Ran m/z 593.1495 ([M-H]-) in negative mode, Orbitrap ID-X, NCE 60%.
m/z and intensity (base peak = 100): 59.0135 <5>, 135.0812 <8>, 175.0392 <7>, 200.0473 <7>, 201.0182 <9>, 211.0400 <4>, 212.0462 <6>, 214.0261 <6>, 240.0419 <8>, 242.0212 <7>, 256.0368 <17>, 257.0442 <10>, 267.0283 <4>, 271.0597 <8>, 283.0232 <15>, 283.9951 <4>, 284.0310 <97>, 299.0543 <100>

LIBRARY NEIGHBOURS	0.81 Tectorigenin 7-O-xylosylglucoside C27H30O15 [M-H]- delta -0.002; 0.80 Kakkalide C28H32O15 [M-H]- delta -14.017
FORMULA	C27H30O15
FRAGMENTS	299.0543 C16H11O6-, 284.0310 C15H8O6-, 283.0232 C15H7O6-, 271.0597 C15H11O5-, 257.0442 C14H9O5-, 256.0368 C14H8O5-, 240.0419 C14H8O4-, 201.0182 C11H5O4-
CLASS	Coumarin glycosides
NP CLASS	Shikimates and Phenylpropanoids > Coumarins > Simple coumarins
SMILES	COc1cc(OC2OC(COC3OCC(O)(CO)C3O)C(O)C(O)C2O)c2c(-c3ccc(O)c(O)c3)cc(=O)oc2c1
MAIN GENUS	Hintonia
